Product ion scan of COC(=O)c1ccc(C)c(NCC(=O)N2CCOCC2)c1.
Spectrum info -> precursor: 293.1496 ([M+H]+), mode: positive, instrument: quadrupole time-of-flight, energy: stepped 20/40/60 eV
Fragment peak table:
178.087 <999>, 261.124 <577>, 91.054 <152>, 118.065 <129>, 88.076 <124>, 121.065 <80>, 148.076 <78>, 146.060 <75>, 89.039 <62>, 149.060 <43>, 117.034 <42>, 119.049 <42>, 117.057 <30>, 86.060 <29>, 77.039 <26>, 106.041 <25>, 120.081 <25>, 134.037 <24>, 293.149 <23>, 78.046 <21>
Collision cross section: 172.3
